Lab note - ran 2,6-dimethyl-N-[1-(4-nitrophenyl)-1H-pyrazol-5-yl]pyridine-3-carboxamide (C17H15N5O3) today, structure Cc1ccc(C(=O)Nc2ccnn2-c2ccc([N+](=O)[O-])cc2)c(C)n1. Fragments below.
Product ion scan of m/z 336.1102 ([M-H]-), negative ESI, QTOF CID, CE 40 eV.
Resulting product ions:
m/z               Intensität [%]    Zuordnung
-----------------------------------------------------
336.1114          19                C17H14N5O3-
229.0372          11                C10H5N4O3-
203.0573          29                C9H7N4O2-
202.0499          35
186.0305          24                C9H4N3O2-
183.0429          6
172.0515          37                C9H6N3O-
138.0202          100
137.0352          8
118.0303          8                 C7H4NO-
108.0219          11                C4H2N3O-
106.0663          11                C7H8N-
Ion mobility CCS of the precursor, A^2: 180.5
